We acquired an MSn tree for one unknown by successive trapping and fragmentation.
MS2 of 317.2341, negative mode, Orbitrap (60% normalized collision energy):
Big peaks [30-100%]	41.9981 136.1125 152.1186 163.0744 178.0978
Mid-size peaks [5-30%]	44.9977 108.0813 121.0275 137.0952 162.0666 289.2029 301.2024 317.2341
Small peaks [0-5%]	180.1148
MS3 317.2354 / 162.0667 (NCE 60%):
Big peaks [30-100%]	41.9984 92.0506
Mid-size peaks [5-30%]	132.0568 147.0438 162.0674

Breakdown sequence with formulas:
C18H29N4O-, minus C10H21N gives C8H8N3O-
Q: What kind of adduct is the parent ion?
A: [M-H]-
Q: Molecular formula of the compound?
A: C18H30N4O
Q: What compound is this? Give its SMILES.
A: CC1CCN(C(=O)Nc2cc(C(C)(C)C)nn2C)CC12CCC2
